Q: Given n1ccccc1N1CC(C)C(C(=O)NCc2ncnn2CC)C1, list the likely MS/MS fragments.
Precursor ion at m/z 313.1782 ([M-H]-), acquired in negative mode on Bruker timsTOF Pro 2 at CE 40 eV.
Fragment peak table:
- Intense (over 30%): 97.052 [C3H5N4-]	204.115 [C11H14N3O-]	285.147 [C14H17N6O-]
- Moderate (5 to 30%): 69.046	93.046 [C5H5N2-]	98.036	98.061 [C5H8NO-]	133.077 [C8H9N2-]	161.109 [C10H13N2-]	179.094 [C8H11N4O-]	191.094 [C9H11N4O-]
- Faint (up to 5%): 68.027 [C2H2N3-]	96.058 [C4H6N3-]	110.062 [C6H8NO-]	147.093 [C9H11N2-]	313.179 [C16H21N6O-]
CCS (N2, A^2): 179.8
